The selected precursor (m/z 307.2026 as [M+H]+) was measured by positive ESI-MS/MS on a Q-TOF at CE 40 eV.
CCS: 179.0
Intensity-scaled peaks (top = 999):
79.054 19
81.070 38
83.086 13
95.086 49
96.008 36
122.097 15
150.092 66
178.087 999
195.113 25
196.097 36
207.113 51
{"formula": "C17H26N2O3", "name": "1-(2-cyclohexyl-1,3-oxazole-4-carbonyl)-4-methoxy-4-methylpiperidine", "smiles": "COC1(C)CCN(C(=O)c2coc(C3CCCCC3)n2)CC1"}
